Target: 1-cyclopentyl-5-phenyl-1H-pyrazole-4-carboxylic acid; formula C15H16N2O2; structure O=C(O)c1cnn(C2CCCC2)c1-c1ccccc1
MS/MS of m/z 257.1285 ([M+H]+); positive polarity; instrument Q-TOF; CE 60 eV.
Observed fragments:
77.0393 = 81; 89.0394 = 35; 104.0499 = 27; 115.0549 = 28; 116.0506 = 71;
130.0316 = 13; 144.0450 = 100; 171.0563 = 48
